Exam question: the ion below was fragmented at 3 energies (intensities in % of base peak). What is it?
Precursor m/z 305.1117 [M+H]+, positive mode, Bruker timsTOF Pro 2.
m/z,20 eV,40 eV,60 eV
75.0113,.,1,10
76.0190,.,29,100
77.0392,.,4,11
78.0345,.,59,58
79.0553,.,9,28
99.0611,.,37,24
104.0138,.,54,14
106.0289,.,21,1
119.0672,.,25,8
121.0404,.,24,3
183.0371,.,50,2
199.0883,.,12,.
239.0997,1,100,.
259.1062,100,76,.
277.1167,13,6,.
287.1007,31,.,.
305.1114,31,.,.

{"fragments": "287.1007 C13H14F3N2O2+; 277.1167 C12H16F3N2O2+; 259.1062 C12H14F3N2O+; 119.0672 C6H9F2+; 106.0289 C6H4NO+; 99.0611 C6H8F+", "formula": "C13H15F3N2O3", "smiles": "CCC(C)C(NC(=O)c1ccnc(C(=O)O)c1)C(F)(F)F"}
